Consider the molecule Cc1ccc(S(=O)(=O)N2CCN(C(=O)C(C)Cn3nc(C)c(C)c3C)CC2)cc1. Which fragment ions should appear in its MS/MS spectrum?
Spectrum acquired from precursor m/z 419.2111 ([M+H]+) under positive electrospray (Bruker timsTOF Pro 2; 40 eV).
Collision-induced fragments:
High	179.1185
Mid	69.0338; 123.0920
Low	155.0165; 309.1265
Ion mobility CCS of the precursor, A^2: 194.0
